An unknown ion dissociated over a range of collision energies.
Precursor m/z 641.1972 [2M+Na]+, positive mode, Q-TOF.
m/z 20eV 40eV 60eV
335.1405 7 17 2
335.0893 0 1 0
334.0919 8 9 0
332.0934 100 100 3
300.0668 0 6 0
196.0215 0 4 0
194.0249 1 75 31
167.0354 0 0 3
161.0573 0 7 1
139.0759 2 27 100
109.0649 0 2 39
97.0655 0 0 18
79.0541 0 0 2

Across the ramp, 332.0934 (C15H19NNaO4S+) is the base peak at the low end and 139.0759 (C8H11O2+) at the high end.
FRAGMENTS	332.0934 C15H19NNaO4S+; 194.0249 C7H9NNaO2S+; 139.0759 C8H11O2+; 109.0649 C7H9O+; 97.0655 C6H9O+
FORMULA	C15H19NO4S
SMILES	COCC(NS(=O)(=O)c1ccc(C)cc1)c1ccc(C)o1
